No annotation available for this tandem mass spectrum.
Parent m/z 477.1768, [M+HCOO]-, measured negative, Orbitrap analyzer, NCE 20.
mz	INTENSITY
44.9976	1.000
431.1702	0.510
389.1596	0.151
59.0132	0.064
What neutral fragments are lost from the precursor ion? CH2O2 (formic acid from the adduct) to 431.1702
What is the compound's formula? C23H28O8
Predicted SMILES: COC(=O)C1CC(OC(C)=O)C(=O)C2C1(C)CCC1C(=O)OC(c3ccoc3)CC12C
Identify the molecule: Salvinorin A
